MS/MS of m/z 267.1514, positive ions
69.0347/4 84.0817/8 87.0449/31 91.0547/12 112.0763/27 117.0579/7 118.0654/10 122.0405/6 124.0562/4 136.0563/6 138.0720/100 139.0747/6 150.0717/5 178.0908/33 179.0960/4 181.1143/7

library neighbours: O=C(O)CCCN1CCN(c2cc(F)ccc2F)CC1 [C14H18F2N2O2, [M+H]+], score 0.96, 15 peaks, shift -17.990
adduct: [M+H]+
formula: C14H19FN2O2
smiles: O=C(O)CCCN1CCN(c2ccccc2F)CC1
instrument: Bruker timsTOF Pro 2
collision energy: 40 eV
ccs: 160.2
